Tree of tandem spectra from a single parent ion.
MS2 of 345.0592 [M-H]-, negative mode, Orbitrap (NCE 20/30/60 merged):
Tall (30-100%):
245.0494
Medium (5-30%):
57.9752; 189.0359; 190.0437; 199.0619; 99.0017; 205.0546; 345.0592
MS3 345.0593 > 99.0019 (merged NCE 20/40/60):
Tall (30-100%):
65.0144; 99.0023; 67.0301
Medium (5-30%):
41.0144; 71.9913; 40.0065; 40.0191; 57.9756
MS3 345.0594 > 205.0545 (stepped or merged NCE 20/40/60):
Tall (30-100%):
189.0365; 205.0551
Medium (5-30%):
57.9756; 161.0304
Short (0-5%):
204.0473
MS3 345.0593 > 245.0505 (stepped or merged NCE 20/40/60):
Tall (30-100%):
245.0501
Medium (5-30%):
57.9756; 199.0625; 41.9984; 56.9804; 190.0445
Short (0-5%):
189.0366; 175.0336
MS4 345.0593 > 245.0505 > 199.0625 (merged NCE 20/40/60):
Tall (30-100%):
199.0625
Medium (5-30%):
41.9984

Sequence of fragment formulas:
C14H13N6OS2- -(C11H10N4OS)-> C3H3N2S-
C14H13N6OS2- -(C5H4N2OS)-> C9H9N4S-
C14H13N6OS2- -(C3H4N2S)-> C11H9N4OS- -(CH2S)-> C10H7N4O-
Question: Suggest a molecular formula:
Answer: C14H14N6OS2
Question: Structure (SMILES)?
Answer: Cc1ccc(-c2nnc(SCC(=O)Nc3nccs3)n2N)cc1
